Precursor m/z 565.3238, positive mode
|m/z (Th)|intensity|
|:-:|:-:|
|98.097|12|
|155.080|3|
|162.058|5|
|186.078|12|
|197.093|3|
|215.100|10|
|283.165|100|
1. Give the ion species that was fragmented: [2M+H]+
2. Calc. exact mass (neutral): 282.1580
3. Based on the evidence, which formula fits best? C14H22N2O4
4. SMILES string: O=C1CC(C(=O)N(C)CCC(=O)O)CN1C1CCCC1
5. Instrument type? Bruker timsTOF Pro 2
6. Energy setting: stepped 20/40/60 eV
7. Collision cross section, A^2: 222.7
